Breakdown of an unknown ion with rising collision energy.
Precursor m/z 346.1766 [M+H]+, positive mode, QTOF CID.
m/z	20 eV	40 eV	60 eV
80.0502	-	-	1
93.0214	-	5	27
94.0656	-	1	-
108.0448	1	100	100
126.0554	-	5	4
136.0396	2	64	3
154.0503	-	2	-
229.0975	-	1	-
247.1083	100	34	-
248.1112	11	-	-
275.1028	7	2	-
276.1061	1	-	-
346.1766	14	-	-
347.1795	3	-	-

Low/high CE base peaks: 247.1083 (C13H15N2O3+) / 108.0448 (C6H6NO+).
Question: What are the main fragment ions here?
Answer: 247.1083 C13H15N2O3+; 136.0396 C7H6NO2+; 108.0448 C6H6NO+; 93.0214 C5H3NO+
Question: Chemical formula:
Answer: C18H23N3O4
Question: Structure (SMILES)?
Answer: COc1cccc(C(=O)N2C(C(=O)N3CCCC3)CC3OCCC32)n1
